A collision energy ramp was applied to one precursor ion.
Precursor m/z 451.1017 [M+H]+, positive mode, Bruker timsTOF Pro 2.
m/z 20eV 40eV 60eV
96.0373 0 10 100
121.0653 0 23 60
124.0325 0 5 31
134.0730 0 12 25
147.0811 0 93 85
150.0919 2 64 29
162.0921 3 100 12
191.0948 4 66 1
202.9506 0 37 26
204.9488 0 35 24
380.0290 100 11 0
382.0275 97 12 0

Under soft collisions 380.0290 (C17H16BrFNO3+) leads; under hard collisions 96.0373 (C6H5F+) leads.
Annotated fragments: 380.0290 C17H16BrFNO3+; 202.9506 C7H5BrFO+; 134.0730 C9H10O+; 124.0325 C7H5FO+; 121.0653 C8H9O+; 96.0373 C6H5F+. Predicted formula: C21H24BrFN2O3. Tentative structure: COc1ccc(C(CNC(=O)COc2ccc(F)cc2Br)N2CCCC2)cc1.
